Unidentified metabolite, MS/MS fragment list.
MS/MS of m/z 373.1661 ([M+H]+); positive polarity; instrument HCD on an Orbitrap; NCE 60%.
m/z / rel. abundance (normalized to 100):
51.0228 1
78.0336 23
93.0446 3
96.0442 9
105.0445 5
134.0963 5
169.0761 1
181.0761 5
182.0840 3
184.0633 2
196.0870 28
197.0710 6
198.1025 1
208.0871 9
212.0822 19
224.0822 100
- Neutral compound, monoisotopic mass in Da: 372.1586
- Assign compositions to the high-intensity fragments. 224.0822 C13H10N3O+, 212.0822 C12H10N3O+, 208.0871 C13H10N3+, 196.0870 C12H10N3+, 134.0963 C9H12N+
- Molecular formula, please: C22H20N4O2
- Enter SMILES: Cc1cccc(NC(=O)Cn2c(=O)n(-c3ccccc3)c3ncccc32)c1C
